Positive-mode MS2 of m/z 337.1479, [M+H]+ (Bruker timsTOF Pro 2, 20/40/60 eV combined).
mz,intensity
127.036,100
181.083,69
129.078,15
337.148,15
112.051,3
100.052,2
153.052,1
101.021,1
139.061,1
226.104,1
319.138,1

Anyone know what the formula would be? C16H18F2N4O2. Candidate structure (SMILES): O=C(NCCc1n[nH]c(=O)[nH]1)C1(c2ccc(F)cc2F)CCCC1. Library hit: 1-(2,4-difluorophenyl)-N-[2-(5-oxo-4,5-dihydro-1H-1,2,4-triazol-3-yl)ethyl]cyclopentane-1-carboxamide.
